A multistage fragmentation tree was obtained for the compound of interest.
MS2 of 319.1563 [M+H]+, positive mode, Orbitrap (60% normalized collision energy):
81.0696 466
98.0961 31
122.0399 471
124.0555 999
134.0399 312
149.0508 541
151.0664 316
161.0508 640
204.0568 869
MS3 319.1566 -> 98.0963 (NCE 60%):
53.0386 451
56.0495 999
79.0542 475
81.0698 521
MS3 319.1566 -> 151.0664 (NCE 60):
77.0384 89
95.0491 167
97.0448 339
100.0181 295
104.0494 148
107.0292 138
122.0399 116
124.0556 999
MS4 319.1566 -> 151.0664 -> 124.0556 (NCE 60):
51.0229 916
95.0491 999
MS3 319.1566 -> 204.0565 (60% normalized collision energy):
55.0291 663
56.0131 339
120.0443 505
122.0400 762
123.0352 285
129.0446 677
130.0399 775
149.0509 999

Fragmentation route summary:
C16H20FN4O2+ -(C10H8FN3O2)-> C6H12N+
C16H20FN4O2+ -(C6H13NO)-> C10H7FN3O+
- Elemental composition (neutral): C16H19FN4O2
- Structure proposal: O=C(Nc1cnn(-c2ccccc2F)c1)NC1CCC(O)CC1
